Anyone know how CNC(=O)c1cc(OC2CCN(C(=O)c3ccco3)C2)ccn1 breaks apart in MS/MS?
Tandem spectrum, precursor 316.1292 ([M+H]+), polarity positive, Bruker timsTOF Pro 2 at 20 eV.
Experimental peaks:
- 95.013 50% "C5H3O2+"
- 135.056 14% "C7H7N2O+"
- 153.066 100% "C7H9N2O2+"
- 164.071 83% "C9H10NO2+"
- 316.130 38% "C16H18N3O4+"
